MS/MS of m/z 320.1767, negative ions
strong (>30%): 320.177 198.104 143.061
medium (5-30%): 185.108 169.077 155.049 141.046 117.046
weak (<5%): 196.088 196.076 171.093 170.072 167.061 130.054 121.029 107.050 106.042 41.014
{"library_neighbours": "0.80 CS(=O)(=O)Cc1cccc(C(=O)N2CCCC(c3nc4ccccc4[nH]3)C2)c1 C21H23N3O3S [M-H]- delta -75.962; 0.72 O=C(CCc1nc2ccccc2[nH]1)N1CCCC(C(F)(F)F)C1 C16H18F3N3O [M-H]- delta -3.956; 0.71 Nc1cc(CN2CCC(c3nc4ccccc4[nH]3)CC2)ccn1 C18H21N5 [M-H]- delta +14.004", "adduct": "[M-H]-", "formula": "C20H23N3O", "fragments": "198.104 C12H12N3-, 143.061 C9H7N2-, 117.046 C7H5N2-", "smiles": "C1CC(c2nc3ccccc3[nH]2)CN(Cc2ccc(OC)cc2)C1", "instrument": "Orbitrap ID-X, MSn scans merged into one pseudo-MS2", "collision_energy": "merged NCE 20/40/60"}
